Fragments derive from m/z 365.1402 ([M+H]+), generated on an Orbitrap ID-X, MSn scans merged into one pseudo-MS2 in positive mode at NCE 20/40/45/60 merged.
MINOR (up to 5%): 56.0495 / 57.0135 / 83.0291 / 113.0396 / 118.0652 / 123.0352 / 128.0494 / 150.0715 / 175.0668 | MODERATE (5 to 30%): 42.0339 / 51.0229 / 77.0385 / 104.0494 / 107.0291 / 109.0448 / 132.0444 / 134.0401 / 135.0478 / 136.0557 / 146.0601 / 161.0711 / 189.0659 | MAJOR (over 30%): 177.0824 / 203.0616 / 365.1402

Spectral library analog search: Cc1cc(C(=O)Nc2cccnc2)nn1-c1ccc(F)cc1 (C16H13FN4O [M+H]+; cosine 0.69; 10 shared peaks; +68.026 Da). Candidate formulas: C17H21ClF4N2 (0.0 ppm), C20H17FN4O2 (-1.7 ppm), C13H22FN4O5P (+4.8 ppm), C11H26ClFN4O4S (-5.0 ppm); 54 CHNOPSFCl formulas within 5 ppm. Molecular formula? C20H17FN4O2. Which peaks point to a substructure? 109.0448 = fluorobenzyl, 77.0385 = phenyl. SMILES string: Cn1nc(-c2ccc(F)cc2)cc1C(=O)Nc1ccc2c(c1)C(=O)NCC2.
